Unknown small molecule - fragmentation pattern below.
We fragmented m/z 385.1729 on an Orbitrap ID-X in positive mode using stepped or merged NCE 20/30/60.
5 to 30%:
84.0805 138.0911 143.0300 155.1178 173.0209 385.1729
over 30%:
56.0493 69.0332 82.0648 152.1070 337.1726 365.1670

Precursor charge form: [M+H]+
How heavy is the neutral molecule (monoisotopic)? 384.1661
Which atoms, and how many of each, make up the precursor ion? C19H24F3N2O3+
Determine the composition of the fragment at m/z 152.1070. C9H14NO+
Losses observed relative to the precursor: FH (hydrogen fluoride) to 365.1670
Empirical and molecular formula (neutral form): C19H23F3N2O3
What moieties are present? amide; benzene ring; piperidine; trifluoromethyl
What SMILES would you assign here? CC(Oc1ccccc1C(F)(F)F)C(=O)N1CCC(NC(=O)C2CC2)CC1
